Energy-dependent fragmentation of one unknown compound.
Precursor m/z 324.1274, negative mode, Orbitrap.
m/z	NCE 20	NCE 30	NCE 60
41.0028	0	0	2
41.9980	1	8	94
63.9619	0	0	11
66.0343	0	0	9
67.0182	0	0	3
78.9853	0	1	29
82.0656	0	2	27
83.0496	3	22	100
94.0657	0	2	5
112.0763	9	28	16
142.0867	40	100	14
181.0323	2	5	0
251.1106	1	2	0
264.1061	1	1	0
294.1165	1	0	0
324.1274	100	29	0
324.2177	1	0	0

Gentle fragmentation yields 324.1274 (C16H22NO4S-) as the main ion, while stronger fragmentation makes 83.0496 (C5H7O-) the main ion.
ADDUCT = [M-H]-
FRAGMENTS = 142.0867 C7H12NO2-; 112.0763 C6H10NO-; 83.0496 C5H7O-; 82.0656 C5H8N-; 78.9853 CH3O2S-; 63.9619 O2S-; 41.9980 CNO-
FORMULA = C16H23NO4S
SMILES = Cc1ccc(CNC(=O)C2(C(C)C)COC2)cc1S(C)(=O)=O
